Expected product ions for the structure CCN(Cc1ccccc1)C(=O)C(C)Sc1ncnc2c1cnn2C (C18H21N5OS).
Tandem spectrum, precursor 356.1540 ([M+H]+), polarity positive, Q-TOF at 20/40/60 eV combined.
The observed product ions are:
BIG PEAKS: 193.0547	221.0497
MID-SIZE PEAKS: 91.0544	133.0511	223.0464
SMALL PEAKS: 135.0667	167.0390	195.0509
CCS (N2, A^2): 184.2
